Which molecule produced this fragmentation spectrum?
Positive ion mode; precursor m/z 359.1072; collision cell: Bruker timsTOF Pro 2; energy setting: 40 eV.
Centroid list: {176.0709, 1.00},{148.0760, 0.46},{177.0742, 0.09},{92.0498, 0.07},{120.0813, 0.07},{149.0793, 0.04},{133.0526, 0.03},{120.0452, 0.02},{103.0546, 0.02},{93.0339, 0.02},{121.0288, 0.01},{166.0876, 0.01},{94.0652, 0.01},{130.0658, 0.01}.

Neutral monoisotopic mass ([M+H]+): 359.1072 - 1.0073 = 358.0999 Da
118 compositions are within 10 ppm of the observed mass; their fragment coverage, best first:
C13H13F3N6O3 -0.6 ppm, 100%
C11H18N8O2S2 +1.4 ppm, 100%
C18H18N2O4S +3.3 ppm, 100%
C18H18N2O4S and C13H13F3N6O3 tie on the fragments. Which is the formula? C18H18N2O4S (+3.3 ppm, RDBE 11).
Which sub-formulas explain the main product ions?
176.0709 C10H10NO2+, loss of C8H9NO2S
148.0760 C9H10NO+, loss of C9H9NO3S
133.0526 C8H7NO+, loss of C10H12NO3S
120.0813 C8H10N+, loss of C10H9NO4S
92.0498 C6H6N+, loss of C12H13NO4S
Fragment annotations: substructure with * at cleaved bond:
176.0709 *C(=O)c1cccc(NC(=O)CC)c1
148.0760 *c1cccc(NC(=O)CC)c1
133.0526 *CC(=O)Nc1cccc(*)c1
92.0498 *Nc1cccc(*)c1
The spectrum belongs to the C18H18N2O4S compound c1cc(NC(=O)CC)cc(C(=O)NC2CS(=O)(=O)c3ccccc32)c1.
